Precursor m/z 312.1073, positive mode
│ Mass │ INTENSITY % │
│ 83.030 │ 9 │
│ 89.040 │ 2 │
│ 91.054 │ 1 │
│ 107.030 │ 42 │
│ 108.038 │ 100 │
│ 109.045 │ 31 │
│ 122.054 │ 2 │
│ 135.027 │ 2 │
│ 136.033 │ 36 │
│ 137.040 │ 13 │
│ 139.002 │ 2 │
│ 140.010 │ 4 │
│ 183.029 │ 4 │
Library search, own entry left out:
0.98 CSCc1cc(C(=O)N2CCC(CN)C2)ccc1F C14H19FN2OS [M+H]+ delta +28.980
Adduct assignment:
[M+H]+
Formula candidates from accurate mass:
C15H18FNO3S (+2.8 ppm), C11H17N7S2 (+4.3 ppm), C15H15F2NO4 (+10.0 ppm); 42 CHNOPSFCl formulas within 10 ppm
Formula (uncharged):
C15H18FNO3S
Predicted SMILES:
CSCc1cc(C(=O)N2CCC(C(=O)O)CC2)ccc1F
Instrument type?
Bruker timsTOF Pro 2
Collision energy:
60 eV
CCS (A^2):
173.0
